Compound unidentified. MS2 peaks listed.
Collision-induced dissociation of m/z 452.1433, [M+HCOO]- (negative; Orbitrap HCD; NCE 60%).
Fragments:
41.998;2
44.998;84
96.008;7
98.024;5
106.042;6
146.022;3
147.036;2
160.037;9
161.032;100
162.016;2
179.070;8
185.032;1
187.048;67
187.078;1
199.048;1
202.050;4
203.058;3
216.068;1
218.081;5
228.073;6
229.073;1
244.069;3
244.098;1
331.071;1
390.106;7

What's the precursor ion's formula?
C21H21F3N3O5-
Neutral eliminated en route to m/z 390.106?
C2H6O2
Assigned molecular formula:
C20H20F3N3O3
Unsaturation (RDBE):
11
Elucidated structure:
COc1ccc(CCC(=O)N2CCN(c3ccnc(C(F)(F)F)c3)C(=O)C2)cc1
